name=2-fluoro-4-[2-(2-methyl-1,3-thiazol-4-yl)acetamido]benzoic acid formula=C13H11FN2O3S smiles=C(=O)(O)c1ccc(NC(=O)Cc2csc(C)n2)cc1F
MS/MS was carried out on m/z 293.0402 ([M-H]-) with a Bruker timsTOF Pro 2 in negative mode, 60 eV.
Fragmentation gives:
+++, >30%: 116.0143 [C7H2NO-] / 110.0417 [C6H5FN-] / 90.0345 [C6H4N-] / 70.9971. ++, 5-30%: 136.0192 / 88.0191 [C6H2N-]. +, <5%: 136.0228 / 89.0019 [C6HO-].
Collision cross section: 166.7
